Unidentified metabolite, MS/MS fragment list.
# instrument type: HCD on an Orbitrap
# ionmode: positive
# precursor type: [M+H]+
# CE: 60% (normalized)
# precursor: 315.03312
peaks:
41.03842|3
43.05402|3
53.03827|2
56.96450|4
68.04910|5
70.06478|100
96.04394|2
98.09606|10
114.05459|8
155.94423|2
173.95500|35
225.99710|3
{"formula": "C12H15BrN2O3", "groups": "carbamate; pyridine; pyrrolidine; aryl bromide", "smiles": "CCOC(=O)N1CCC(Oc2ccc(Br)cn2)C1"}
